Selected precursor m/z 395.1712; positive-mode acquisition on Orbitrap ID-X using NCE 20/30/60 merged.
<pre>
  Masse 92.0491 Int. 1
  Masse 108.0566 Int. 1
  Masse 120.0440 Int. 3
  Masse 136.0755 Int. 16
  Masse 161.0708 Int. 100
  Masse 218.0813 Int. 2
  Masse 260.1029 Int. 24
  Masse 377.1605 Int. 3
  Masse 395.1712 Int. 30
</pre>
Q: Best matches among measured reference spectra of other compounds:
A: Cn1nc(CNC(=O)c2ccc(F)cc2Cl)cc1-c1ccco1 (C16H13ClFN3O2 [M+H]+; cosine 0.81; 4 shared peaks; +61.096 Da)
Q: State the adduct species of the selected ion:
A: [M+H]+
Q: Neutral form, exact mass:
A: 394.1641
Q: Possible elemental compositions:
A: C19H30ClF2O2P (-0.2 ppm), C21H22N4O4 (-0.5 ppm), C15H31N4O2PS2 (+3.3 ppm), C21H25ClF2N2O (+4.0 ppm); 58 CHNOPSFCl formulas within 5 ppm
Q: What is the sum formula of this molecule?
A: C21H22N4O4
Q: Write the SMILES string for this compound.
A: N(Cc1cc(-c2ccco2)n(C)n1)C(=O)C1CC(=O)N(c2cccc(OC)c2)C1
